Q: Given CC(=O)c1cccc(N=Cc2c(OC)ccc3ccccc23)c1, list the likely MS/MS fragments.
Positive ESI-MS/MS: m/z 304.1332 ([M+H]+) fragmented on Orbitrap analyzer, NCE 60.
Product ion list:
LARGE (> 30 %): m/z 146.0598 [C9H8NO+] 128.0493 [C9H6N+] 120.0442 118.0650 [C8H8N+] 110.0599 92.0493
MEDIUM (5–30 %): m/z 196.0519 168.0570 [C12H8O+] 117.0571 [C8H7N+] 106.0649 [C7H8N+] 91.0540 [C7H7+] 65.0384
SMALL (≤ 5 %): m/z 288.1025 [C19H14NO2+] 270.0917 [C19H12NO+] 243.1045 [C18H13N+] 211.0756
